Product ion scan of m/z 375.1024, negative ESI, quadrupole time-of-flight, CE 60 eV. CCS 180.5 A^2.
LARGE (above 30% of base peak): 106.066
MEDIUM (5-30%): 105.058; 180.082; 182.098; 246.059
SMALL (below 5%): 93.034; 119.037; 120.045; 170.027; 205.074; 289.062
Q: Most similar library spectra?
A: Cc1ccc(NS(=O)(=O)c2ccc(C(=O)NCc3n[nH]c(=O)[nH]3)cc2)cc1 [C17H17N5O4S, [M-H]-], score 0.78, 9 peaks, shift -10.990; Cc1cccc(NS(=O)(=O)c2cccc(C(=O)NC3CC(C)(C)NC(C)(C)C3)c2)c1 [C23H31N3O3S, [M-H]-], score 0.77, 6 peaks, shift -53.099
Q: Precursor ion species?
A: [M-H]-
Q: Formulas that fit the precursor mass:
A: C18H20N2O5S (+1.0 ppm), C23H20O3S (-9.7 ppm), C17H19F3O6 (-9.8 ppm), C14H22FN4O3PS (-10.0 ppm); 137 CHNOPSFCl formulas within 10 ppm
Q: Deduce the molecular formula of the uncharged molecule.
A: C18H20N2O5S
Q: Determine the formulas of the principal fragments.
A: 246.059 C13H12NO2S-, 119.037 C7H5NO-, 106.066 C7H8N-, 105.058 C7H7N-
Q: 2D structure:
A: Cc1cccc(NS(=O)(=O)c2cccc(C(=O)NCC(C)C(=O)O)c2)c1
